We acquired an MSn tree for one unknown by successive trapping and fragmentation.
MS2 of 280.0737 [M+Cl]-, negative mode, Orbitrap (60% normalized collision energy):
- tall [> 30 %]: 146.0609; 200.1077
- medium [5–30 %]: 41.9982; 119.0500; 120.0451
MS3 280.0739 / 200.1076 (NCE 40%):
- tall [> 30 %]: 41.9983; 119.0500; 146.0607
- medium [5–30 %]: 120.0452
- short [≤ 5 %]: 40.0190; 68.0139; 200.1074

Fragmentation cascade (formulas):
C14H15ClNO3-, minus CHClO2 gives C13H14NO-
- What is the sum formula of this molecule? C14H15NO3
- SMILES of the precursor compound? O=C(O)c1cccc(C(=O)NC2CC=CCC2)c1
- Annotated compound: 3-[(cyclohex-3-en-1-yl)carbamoyl]benzoic acid
